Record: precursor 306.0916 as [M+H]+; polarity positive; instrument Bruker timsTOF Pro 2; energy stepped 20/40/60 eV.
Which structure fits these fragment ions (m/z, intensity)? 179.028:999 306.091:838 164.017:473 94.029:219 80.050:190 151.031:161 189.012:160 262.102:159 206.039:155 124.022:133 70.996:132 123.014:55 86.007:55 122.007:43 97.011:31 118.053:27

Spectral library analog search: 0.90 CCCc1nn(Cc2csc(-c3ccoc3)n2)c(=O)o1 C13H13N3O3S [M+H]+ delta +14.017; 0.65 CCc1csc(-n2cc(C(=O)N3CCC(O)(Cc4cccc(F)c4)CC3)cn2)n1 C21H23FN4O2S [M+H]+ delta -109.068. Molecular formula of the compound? C14H15N3O3S. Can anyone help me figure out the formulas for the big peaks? 262.102 C13H16N3OS+, 206.039 C9H8N3OS+, 164.017 C8H6NOS+, 124.022 C6H6NS+, 123.014 C6H5NS+, 122.007 C6H4NS+, 86.007 C3H4NS+. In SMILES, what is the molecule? CC(C)(C)c1nn(Cc2csc(-c3ccoc3)n2)c(=O)o1.
